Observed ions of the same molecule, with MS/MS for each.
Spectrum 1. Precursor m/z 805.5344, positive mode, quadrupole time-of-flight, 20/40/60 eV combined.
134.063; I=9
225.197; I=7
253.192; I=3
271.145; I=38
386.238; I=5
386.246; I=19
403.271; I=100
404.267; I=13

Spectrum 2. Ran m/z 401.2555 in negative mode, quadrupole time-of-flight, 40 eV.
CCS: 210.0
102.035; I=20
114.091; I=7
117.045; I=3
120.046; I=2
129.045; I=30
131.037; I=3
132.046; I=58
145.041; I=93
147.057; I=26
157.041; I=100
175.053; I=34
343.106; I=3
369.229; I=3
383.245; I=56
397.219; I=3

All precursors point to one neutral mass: 402.2636 from 805.5344 as [2M+H]+; 402.2628 from 401.2555 as [M-H]-.
1. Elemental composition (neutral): C22H34N4O3
2. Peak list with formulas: from the [2M+H]+ precursor, 403.271 C22H35N4O3+, 386.246 C22H32N3O3+, 271.145 C16H19N2O2+, 253.192 C14H25N2O2+, 225.197 C13H25N2O+
3. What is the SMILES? CC1CN(CCC2CCN(C(=O)CNc3ccccc3C(N)=O)CC2)CC(C)O1
